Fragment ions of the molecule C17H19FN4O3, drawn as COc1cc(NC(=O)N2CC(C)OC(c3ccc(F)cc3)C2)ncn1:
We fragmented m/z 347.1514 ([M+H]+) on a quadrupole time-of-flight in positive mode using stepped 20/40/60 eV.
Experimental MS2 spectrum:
(152.046; 100); (347.152; 84); (196.114; 39); (111.020; 29); (178.104; 21); (222.093; 7); (123.061; 6); (109.046; 5)
Ion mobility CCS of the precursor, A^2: 185.7
